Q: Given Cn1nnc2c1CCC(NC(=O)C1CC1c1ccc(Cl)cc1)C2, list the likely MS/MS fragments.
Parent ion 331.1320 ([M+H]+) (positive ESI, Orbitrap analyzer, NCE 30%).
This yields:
Mz = { 93.0570,94.0649,108.0805,125.1071,136.0867,144.0568,179.0257,196.0523 };
i = { 0.08,0.14,1.00,0.11,0.06,0.20,0.18,0.13 };
label = ["C6H7N+","C6H8N+","C7H10N+","","C7H10N3+","","C10H8ClO+","C10H11ClNO+"]
